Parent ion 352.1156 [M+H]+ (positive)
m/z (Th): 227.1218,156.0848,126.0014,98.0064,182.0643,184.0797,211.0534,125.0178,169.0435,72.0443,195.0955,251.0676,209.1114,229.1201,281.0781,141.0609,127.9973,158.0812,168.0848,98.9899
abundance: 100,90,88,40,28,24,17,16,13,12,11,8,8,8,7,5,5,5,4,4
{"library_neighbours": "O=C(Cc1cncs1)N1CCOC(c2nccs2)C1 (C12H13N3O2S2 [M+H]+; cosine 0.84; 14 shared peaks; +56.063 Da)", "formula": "C16H21N3O2S2", "precursor_ion": "C16H22N3O2S2+", "fragments": "227.1218 C11H19N2OS+, 211.0534 C9H11N2O2S+, 184.0797 C9H14NOS+, 182.0643 C9H12NOS+, 156.0848 C8H14NS+, 126.0014 C5H4NOS+, 125.0178 C5H5N2S+, 98.0064 C4H4NS+", "rdbe": "8", "name": "1-[2-(4-tert-butyl-1,3-thiazol-2-yl)morpholin-4-yl]-2-(1,3-thiazol-5-yl)ethan-1-one", "smiles": "CC(C)(C)c1csc(C2CN(C(=O)Cc3cncs3)CCO2)n1", "instrument": "Bruker timsTOF Pro 2", "collision_energy": "40 eV", "ccs": "173.8"}
